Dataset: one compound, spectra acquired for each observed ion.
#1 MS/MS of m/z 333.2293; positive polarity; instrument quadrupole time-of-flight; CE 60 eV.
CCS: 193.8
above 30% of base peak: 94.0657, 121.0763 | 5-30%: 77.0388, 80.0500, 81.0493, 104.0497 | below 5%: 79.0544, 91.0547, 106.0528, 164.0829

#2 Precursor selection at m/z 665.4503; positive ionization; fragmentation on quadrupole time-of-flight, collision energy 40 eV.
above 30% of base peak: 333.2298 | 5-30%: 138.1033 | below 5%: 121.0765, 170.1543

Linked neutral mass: 332.2220 from 333.2293 as [M+H]+; 332.2215 from 665.4503 as [2M+H]+
1. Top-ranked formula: C18H28N4O2
2. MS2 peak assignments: from the [2M+H]+ precursor, 333.2298 C18H29N4O2+, 138.1033 C7H12N3+, 121.0765 C7H9N2+
3. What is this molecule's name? 1-{3-oxaspiro[5.5]undecan-9-yl}-3-(4,5,6,7-tetrahydro-1H-indazol-5-yl)urea
4. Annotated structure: O=C(NC1CCC2(CCOCC2)CC1)NC1CCc2[nH]ncc2C1
